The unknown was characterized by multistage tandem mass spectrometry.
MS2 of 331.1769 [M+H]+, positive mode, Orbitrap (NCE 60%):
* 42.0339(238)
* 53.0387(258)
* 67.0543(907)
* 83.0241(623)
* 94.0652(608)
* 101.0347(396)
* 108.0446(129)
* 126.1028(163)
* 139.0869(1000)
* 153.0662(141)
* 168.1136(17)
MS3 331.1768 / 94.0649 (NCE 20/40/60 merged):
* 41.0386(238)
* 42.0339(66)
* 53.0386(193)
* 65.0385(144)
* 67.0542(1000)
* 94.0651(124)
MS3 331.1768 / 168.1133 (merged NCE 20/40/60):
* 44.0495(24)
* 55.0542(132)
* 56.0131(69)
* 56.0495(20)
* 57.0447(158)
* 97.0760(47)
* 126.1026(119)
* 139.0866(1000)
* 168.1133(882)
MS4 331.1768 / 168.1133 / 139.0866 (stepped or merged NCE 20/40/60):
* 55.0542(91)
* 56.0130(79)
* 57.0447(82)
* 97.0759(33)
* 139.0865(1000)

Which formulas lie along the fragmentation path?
C17H23N4O3+, minus C11H15N3O3 gives C6H8N+
C17H23N4O3+, minus C9H9NO2 gives C8H14N3O+, minus CH3N gives C7H11N2O+
{"formula": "C17H22N4O3", "smiles": "CCOc1ccc(NC(=O)N2CCCC(c3nnc(C)o3)C2)cc1"}
